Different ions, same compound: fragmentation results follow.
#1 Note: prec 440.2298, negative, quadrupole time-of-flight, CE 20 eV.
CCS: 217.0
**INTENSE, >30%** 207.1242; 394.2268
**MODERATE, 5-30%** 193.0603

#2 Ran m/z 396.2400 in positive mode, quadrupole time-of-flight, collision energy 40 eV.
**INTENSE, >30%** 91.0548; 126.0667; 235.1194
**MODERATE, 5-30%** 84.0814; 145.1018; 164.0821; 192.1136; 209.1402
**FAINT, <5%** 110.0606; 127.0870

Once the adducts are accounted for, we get 395.2316 from 440.2298 as [M+HCOO]-; 395.2327 from 396.2400 as [M+H]+.
Question: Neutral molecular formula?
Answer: C22H29N5O2
Question: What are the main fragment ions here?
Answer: from the [M+H]+ precursor, 235.1194 C11H15N4O2+, 145.1018 C11H13+, 126.0667 C5H8N3O+, 91.0548 C7H7+, 84.0814 C5H10N+
Question: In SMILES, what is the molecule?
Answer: COc1ccnc(NC2CCN(C(=O)NC(c3ccccc3)C3CCC3)CC2)n1
